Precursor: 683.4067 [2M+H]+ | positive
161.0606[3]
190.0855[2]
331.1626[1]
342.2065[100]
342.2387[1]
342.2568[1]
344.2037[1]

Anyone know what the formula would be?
C21H27NO3
Molecular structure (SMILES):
O=C(c1ccccc1OC1CC1)N1CC2(CCC2)C1C1CCOCC1
Which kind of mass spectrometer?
Bruker timsTOF Pro 2
Collision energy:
20 eV
CCS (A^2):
254.9
